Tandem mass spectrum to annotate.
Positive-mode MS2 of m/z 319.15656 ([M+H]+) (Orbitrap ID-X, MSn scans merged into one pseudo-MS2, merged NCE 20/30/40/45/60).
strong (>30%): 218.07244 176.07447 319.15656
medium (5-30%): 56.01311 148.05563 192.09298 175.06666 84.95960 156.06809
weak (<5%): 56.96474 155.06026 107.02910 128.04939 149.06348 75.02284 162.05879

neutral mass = 318.1492
formula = C16H19FN4O2
groups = urea; benzene ring; imidazole; aryl fluoride
smiles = CC1(NC(=O)NCc2ccc(-n3ccnc3)c(F)c2)CCOC1
